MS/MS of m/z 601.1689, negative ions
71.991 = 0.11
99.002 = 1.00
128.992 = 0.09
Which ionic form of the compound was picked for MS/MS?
[2M-H]-
Candidate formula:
C15H15N3O2S
Give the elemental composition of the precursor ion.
C30H29N6O4S2-
Annotated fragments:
99.002 C3H3N2S-
What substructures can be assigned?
urea; benzene ring; thiazole; alkyne
Connectivity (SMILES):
C#CCOc1ccc(CCNC(=O)Nc2nccs2)cc1
Instrument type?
Bruker timsTOF Pro 2
Energy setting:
60 eV
Collision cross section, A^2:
226.1
